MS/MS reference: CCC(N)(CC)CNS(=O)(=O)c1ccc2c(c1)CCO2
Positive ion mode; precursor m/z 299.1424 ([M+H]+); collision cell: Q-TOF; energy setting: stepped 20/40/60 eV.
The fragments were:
productMz = [83.0862,84.0813,91.0548,99.1049,107.0494,119.0498,135.0448,147.0558,167.0168,183.0115,200.0382,212.0384,282.1164,299.1431]
rel = [4,3,37,2,2,74,30,4,4,100,18,5,36,14]
ann = ["C6H11+","C5H10N+","C7H7+","C6H13N+","C7H7O+","C8H7O+","","","C8H7O2S+","C8H7O3S+","C8H10NO3S+","C9H10NO3S+","C14H20NO3S+","C14H23N2O3S+"]
